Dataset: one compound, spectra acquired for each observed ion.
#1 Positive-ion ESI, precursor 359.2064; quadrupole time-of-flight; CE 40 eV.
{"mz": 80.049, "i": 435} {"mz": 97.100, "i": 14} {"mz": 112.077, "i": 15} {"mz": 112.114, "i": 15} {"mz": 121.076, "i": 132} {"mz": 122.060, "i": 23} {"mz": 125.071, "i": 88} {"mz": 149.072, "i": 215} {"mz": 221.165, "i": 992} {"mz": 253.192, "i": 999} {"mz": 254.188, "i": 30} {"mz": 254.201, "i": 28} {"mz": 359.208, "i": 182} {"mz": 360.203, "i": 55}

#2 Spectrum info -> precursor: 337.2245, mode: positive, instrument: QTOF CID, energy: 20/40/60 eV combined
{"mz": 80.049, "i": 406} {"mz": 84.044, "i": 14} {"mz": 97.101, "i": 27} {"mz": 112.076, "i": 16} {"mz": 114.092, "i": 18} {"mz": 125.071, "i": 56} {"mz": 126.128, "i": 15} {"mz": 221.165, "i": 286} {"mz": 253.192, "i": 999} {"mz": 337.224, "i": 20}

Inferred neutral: 336.2172 from 359.2064 as [M+Na]+, 336.2172 from 337.2245 as [M+H]+
Determine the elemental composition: C17H28N4O3. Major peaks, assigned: from the [M+Na]+ precursor, 253.192 C14H25N2O2+; 221.165 C13H21N2O+; 149.072 C8H9N2O+; 121.076 C7H9N2+; 80.049 C5H6N+. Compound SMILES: COC1CC(c2nnc(C)o2)N(CC(=O)NCC2CCCCC2)C1.
